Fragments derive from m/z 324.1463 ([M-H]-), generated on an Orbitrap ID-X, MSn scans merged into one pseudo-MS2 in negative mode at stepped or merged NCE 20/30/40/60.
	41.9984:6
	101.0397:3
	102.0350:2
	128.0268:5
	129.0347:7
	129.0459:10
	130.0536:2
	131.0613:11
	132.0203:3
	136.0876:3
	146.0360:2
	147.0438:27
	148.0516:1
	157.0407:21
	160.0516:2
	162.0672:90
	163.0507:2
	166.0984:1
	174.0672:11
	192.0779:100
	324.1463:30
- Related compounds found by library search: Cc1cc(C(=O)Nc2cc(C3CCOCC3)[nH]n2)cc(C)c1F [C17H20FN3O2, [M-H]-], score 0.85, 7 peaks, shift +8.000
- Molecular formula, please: C17H19N5O2
- Proposed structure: O=C(Cc1ccc2cn[nH]c2c1)Nc1cc(C2CCOCC2)[nH]n1
